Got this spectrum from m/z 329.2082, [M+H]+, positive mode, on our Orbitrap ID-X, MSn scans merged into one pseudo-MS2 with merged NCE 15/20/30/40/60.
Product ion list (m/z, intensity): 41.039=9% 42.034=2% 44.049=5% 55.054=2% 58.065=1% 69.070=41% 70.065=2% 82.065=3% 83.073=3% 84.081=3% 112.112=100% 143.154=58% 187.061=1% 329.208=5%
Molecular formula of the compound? C17H24N6O. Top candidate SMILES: CC1CN(C)CCC1N(C)C(=O)Nc1cnn(-c2ccccc2)n1.
